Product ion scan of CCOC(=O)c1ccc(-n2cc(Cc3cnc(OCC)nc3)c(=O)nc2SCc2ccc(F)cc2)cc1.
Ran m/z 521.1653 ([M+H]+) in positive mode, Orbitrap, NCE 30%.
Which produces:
x = [109.0446, 161.0346, 189.0661, 493.1354, 521.1671]
i = [999, 100, 77, 29, 32]
